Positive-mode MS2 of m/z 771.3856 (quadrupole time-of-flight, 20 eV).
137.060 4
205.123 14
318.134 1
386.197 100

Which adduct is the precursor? [2M+H]+. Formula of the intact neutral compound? C22H27NO5. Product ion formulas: 386.197 C22H28NO5+, 205.123 C13H17O2+, 137.060 C8H9O2+. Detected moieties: amide; methoxy; benzene ring. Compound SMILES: COc1cc(OC)cc(C(=O)NCc2ccc(OC3CCCC3)c(OC)c2)c1.
